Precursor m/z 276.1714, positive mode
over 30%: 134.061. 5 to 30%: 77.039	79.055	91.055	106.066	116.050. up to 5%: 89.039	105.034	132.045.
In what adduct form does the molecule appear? [M+H]+. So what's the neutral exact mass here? 275.1634. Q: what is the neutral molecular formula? C15H21N3O2. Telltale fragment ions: 77.039 = phenyl. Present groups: amide, aniline nitrogen, benzene ring, pyrrolidine. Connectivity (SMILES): CCC(=O)N1CCC(NC(=O)c2ccccc2NC)C1. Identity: 2-(methylamino)-N-(1-propanoylpyrrolidin-3-yl)benzamide. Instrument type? Bruker timsTOF Pro 2. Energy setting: 40 eV. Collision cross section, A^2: 158.4.
